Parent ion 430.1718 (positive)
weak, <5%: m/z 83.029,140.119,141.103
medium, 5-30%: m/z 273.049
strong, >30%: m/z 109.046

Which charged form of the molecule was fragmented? [M+H]+
Mass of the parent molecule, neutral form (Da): 429.1635
Possible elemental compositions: C22H30Cl2FNO2 (+1.8 ppm), C21H30ClFNO3P (+2.2 ppm), C21H24FN5O2S (+2.4 ppm), C14H32N5O4PS2 (+2.8 ppm), C14H27F4NO9 (+5.4 ppm); 154 CHNOPSFCl formulas within 10 ppm
Which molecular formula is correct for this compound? C21H24FN5O2S
What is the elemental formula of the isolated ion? C21H25FN5O2S+
List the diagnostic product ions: 109.046 = fluorobenzyl
Give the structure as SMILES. O=C(N)NCC1CCCCN1C(=O)c1cc2c(C)nn(Cc3ccc(F)cc3)c2s1
Which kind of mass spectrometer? Bruker timsTOF Pro 2
Energy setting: 60 eV
Collision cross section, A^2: 204.5
